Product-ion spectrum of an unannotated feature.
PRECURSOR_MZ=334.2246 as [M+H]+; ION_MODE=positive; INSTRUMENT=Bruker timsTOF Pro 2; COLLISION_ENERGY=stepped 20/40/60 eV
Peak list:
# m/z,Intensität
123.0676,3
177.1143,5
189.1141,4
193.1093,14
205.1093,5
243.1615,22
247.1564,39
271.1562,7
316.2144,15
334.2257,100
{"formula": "C17H27N5O2", "smiles": "CN(C)C(=O)CC1(O)CCCN(c2cc(NCC3CC3)ncn2)C1", "name": "2-(1-{6-[(cyclopropylmethyl)amino]pyrimidin-4-yl}-3-hydroxypiperidin-3-yl)-N,N-dimethylacetamide"}
